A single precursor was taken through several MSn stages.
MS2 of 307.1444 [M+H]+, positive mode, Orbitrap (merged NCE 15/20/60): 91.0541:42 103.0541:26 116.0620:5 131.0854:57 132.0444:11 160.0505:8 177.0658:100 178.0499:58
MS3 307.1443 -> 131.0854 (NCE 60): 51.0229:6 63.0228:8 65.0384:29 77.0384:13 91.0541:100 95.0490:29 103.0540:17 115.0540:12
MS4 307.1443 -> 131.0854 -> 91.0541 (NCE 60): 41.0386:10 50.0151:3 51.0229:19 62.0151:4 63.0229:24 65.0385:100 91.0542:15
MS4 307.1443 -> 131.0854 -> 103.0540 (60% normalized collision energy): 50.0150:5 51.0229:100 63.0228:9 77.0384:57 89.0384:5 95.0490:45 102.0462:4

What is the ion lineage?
C19H19N2O2+ -(C9H8N2O2)-> C10H11+ -(C3H4)-> C7H7+
C19H19N2O2+ -(C9H8N2O2)-> C10H11+ -(C2H4)-> C8H7+
formula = C19H18N2O2
smiles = Cc1nc2c(C(=O)NC3(c4ccccc4)CCC3)cccc2o1
